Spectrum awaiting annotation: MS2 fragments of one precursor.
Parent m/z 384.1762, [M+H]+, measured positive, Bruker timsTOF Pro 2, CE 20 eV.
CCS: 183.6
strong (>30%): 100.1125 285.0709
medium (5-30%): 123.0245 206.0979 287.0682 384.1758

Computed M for [M+H]+: 384.1762 - 1.0073 = 383.1689
My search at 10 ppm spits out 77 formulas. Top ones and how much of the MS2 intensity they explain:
C18H26FN3O3S +2.7 ppm, 96%
C29H21N +4.0 ppm, 96%
C18H21N7O3 -4.3 ppm, 96%
Tie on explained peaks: C18H26FN3O3S vs C29H21N. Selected C18H26FN3O3S at +2.7 ppm, RDBE 7.
Identify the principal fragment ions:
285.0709 C12H14FN2O3S+, loss of C6H13N
206.0979 C12H13FNO+, loss of C6H14N2O2S
123.0245 C7H4FO+, loss of C11H23N3O2S
100.1125 C6H14N+, loss of C12H13FN2O3S
Annotation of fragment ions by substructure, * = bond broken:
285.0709 *S(=O)(=O)NC1CCN(C(=O)c2ccccc2F)CC1
206.0979 *C1CCN(C(=O)c2ccccc2F)CC1
123.0245 *C(=O)c1ccccc1F
100.1125 *N1CCCC(C)C1
Taken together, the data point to CC1CCCN(S(=O)(=O)NC2CCN(C(=O)c3ccccc3F)CC2)C1 (C18H26FN3O3S).
